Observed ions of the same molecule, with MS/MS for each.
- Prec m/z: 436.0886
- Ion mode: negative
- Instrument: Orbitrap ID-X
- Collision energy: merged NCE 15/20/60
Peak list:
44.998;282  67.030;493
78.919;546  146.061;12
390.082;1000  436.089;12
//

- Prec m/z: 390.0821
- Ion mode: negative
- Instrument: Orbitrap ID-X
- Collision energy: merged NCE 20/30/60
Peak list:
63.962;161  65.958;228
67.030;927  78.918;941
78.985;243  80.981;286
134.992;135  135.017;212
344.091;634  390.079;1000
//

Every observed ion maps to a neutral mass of 391.0904 from 436.0886 as [M+HCOO]-; 391.0894 from 390.0821 as [M-H]-.
{"formula": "C18H22BrN3O2", "fragments": "from the [M+HCOO]- precursor, 390.082 C18H21BrN3O2-, 78.919 Br-, 67.030 C3H3N2-", "smiles": "O=C(CCc1cccc(Br)c1)NC1CC(Cn2ccnc2)CC1O"}
